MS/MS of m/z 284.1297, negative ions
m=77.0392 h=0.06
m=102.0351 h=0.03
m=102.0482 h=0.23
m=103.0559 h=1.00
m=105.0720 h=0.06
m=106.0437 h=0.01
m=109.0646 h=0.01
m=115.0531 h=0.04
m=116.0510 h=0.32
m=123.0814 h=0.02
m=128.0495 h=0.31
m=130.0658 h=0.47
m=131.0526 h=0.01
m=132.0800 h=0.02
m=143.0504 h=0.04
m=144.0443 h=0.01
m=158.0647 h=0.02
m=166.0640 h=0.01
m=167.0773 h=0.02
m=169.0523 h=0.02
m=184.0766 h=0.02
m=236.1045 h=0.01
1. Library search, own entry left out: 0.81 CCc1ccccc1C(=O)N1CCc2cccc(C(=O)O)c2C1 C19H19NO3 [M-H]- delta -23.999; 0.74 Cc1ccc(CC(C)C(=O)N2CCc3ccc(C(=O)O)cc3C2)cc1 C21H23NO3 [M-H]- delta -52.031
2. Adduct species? [M-H]-
3. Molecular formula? C17H19NO3
4. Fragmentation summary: 143.0504 C10H7O-, 130.0658 C9H8N-, 128.0495 C9H6N-, 116.0510 C8H6N-, 105.0720 C8H9-, 103.0559 C8H7-, 102.0482 C8H6-, 77.0392 C6H5-
5. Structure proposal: O=C(O)c1cccc2c1CN(C(=O)C1CC=CCC1)CC2
6. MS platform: Bruker timsTOF Pro 2
7. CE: 60 eV
8. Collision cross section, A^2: 169.9
